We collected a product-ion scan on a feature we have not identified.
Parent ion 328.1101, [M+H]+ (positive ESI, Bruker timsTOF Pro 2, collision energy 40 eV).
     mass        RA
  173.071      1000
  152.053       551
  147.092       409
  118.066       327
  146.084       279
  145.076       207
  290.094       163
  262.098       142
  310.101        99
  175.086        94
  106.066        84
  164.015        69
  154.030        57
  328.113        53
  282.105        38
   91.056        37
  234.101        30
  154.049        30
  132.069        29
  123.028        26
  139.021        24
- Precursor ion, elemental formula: C17H15FN3O3+
- What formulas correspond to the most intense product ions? 173.071 C10H9N2O+; 147.092 C9H11N2+; 146.084 C9H10N2+
- What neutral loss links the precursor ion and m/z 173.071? C7H6FNO2
- Empirical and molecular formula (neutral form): C17H14FN3O3
- Unsaturation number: 12
- List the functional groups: carboxylic acid; amide; benzene ring; imidazole; aryl fluoride
- Compound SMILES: Cc1nc2cc(C(=O)Nc3cc(C(=O)O)ccc3F)ccc2n1C
